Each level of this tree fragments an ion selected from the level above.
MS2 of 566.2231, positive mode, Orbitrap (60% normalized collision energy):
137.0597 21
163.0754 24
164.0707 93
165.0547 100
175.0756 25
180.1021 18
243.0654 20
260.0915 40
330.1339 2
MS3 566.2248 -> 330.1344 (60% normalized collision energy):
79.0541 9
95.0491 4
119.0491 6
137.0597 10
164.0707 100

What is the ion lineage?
C27H36NO12+ -(C9H16O7)-> C18H20NO5+
adduct	[M+H]+
formula	C27H35NO12
smiles	C(C1C(C(=O)OC)=COC(OC2OC(CO)C(O)C(O)C2O)C1C=C)C1c2cc(O)c(O)cc2CCN1C(C)=O
name	Ipecoside
